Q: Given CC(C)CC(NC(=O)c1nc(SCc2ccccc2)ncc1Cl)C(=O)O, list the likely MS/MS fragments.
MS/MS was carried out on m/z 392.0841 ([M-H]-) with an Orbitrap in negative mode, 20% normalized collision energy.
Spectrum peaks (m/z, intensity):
# over 30%
221.0609 235.0082 253.0187 257.0374 312.1152 [C17H18N3OS-] 320.0968 [C16H19ClN3S-]
# 5 to 30%
57.9749 144.9619 [C4H2ClN2S-] 163.9911 171.9726 [C5H3ClN3S-] 178.0065 255.0450 256.0294 289.0271 348.0917 [C17H19ClN3OS-] 392.0812 [C18H19ClN3O3S-]
